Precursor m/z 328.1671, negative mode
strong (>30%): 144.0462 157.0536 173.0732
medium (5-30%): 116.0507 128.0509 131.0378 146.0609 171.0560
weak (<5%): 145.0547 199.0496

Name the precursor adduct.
[M-H]-
Neutral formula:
C18H23N3O3
Precursor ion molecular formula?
C18H22N3O3-
Unsaturation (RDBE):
9
Any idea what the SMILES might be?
O=C(NCCC1CCCCO1)NCc1cc(=O)[nH]c2ccccc12
Which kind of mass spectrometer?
Bruker timsTOF Pro 2
Energy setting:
60 eV
CCS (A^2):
174.8
